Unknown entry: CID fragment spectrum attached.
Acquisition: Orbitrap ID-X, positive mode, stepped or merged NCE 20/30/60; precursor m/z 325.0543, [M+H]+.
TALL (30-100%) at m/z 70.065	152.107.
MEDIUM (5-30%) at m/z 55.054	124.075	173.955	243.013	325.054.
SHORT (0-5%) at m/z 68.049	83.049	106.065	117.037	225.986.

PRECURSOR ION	C14H18BrN2O2+
DIAGNOSTIC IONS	70.065 = pyrrolinium (proline/pyrrolidine immonium)
FORMULA	C14H17BrN2O2
RDBE	7
GROUPS	amide, pyridine, pyrrolidine, aryl bromide
SMILES	O=C(C1CCC1)N1CCC(Oc2ccc(Br)cn2)C1
